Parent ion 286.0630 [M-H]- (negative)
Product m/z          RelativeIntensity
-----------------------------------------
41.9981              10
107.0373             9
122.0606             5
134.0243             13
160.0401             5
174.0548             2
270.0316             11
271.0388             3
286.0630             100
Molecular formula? C16H14ClNO2
Can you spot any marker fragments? 41.9981 = cyanate
Identify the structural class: Cinnamic acids and derivatives / Cinnamic acid amides
Structure, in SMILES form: COc1cccc(NC(=O)C=Cc2ccc(Cl)cc2)c1
MS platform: Orbitrap ID-X
CE: NCE 20/30/60 merged
